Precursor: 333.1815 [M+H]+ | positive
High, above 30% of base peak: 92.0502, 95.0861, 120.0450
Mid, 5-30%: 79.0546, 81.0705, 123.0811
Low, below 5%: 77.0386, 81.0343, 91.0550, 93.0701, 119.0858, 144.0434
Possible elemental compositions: C13H27F3N2O2S (-0.9 ppm), C18H24N2O4 (+1.9 ppm), C15H28ClF3O2 (+3.7 ppm), C19H25FN2S (+5.9 ppm), C15H28N2O4S (-8.3 ppm); 35 CHNOPSFCl formulas within 10 ppm
Which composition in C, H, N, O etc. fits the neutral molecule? C18H24N2O4
Assigned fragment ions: 123.0811 C8H11O+; 120.0450 C7H6NO+; 95.0861 C7H11+; 92.0502 C6H6N+; 81.0705 C6H9+
Single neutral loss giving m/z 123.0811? C10H14N2O3
Substructure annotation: carboxylic acid, amide, benzene ring
Please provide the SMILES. CNC(=O)c1ccccc1NC(=O)CC1(CC(=O)O)CCCCC1
Instrument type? Bruker timsTOF Pro 2
Which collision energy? 60 eV
Collision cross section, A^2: 176.6
